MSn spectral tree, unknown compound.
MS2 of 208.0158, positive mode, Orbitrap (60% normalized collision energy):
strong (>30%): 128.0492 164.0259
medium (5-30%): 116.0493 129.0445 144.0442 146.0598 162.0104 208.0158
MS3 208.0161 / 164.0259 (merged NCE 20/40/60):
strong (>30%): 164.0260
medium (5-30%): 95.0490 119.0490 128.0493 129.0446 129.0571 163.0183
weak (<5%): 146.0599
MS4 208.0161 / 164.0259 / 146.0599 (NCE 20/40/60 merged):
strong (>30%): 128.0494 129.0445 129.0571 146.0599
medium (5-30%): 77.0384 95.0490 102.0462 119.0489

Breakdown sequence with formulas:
C10H7ClNO2+, minus CO2 gives C9H7ClN+
ADDUCT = [M+H]+
FORMULA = C10H6ClNO2
SMILES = O=C(O)c1ccc(Cl)c2ncccc12
